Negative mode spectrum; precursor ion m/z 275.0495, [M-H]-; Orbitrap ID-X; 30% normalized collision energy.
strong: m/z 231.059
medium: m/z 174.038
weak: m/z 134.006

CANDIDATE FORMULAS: C13H12N2O3S (-0.3 ppm), C11H14FO5P (+1.8 ppm), C10H16ClF3OS (+1.9 ppm), C16H8F4 (+2.0 ppm), C9H16F3O2PS (+2.6 ppm); 26 CHNOPSFCl formulas within 5 ppm
FORMULA: C13H12N2O3S
SMILES: CNC(=O)c1sc(-c2cccc(C(=O)O)c2)nc1C
